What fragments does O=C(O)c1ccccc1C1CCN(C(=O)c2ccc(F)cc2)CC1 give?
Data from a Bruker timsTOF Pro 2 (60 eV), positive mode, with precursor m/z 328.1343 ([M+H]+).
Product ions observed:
dominant (above 30% of base peak)	95.0293 [C6H4F+], 123.0246 [C7H4FO+]
intermediate (5-30%)	74.0151 [C6H2+], 75.0230 [C6H3+], 128.0624 [C10H8+]
